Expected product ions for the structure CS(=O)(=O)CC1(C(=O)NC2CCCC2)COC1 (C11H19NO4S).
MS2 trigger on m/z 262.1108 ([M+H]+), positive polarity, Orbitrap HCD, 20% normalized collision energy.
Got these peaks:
- >30%: 98.096 [C6H12N+] 133.032 [C5H9O2S+]
- 5-30%: 69.070 [C5H9+] 81.000 [CH5O2S+] 151.042 [C5H11O3S+] 262.111 [C11H20NO4S+]
- <5%: 96.044 [C5H6NO+] 112.076 [C6H10NO+]
